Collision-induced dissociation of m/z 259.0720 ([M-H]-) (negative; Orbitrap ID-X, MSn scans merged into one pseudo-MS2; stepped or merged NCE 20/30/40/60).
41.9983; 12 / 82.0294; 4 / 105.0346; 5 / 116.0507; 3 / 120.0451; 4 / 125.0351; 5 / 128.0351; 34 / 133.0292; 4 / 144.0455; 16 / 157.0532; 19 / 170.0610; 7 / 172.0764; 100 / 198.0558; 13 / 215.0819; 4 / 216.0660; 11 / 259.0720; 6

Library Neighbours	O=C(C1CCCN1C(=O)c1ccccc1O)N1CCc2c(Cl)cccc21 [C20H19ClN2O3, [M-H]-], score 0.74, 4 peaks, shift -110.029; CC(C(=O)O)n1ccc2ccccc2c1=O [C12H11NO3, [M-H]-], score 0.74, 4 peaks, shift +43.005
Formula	C13H12N2O4
Fragments	198.0558 C12H8NO2-, 172.0764 C11H10NO-, 157.0532 C10H7NO-, 144.0455 C9H6NO-, 128.0351 C5H6NO3-
Diagnostic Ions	41.9983 = cyanate
Groups	lactam, imide, alcohol, benzene ring
Smiles	O=C1CCC(N2C(=O)c3ccccc3C2O)C(=O)N1
